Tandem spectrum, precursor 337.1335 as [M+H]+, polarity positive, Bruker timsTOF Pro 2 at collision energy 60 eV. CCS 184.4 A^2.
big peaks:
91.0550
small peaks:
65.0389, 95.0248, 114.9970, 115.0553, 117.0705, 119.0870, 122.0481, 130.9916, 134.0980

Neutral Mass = 336.1256
Candidate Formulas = C11H23ClF2N2O5 (-0.4 ppm), C15H20N4O3S (+1.8 ppm), C9H20ClF3N6O2 (-7.8 ppm); 66 CHNOPSFCl formulas within 10 ppm
Formula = C15H20N4O3S
Diagnostic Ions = 91.0550 = benzyl/tropylium
Smiles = CC(CNC(=O)CCn1cc(S(N)(=O)=O)cn1)c1ccccc1
